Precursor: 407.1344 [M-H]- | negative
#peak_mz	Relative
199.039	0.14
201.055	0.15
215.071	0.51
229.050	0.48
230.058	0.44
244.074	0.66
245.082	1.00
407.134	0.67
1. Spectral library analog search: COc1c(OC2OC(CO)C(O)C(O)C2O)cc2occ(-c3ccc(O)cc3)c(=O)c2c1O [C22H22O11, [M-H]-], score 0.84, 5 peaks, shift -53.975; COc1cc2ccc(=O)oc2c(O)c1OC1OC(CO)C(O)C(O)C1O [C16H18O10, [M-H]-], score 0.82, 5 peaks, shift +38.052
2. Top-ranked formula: C20H24O9
3. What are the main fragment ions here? 245.082 C14H13O4-, 244.074 C14H12O4-, 215.071 C13H11O3-
4. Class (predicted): Organic oxygen compounds / Organooxygen compounds
5. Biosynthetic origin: Polyketides / Naphthalenes / Naphthalenes and derivatives
6. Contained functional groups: ketone, phenol, alcohol, methoxy, glycoside, benzene ring
7. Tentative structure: COc1cc(OC2OC(CO)C(O)C(O)C2O)cc2cc(C)c(C(C)=O)c(O)c12
8. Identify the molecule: Tinnevellin glucoside
9. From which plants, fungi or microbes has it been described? Senna alexandrina
10. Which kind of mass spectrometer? Orbitrap ID-X
11. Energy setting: NCE 20/45/60 merged
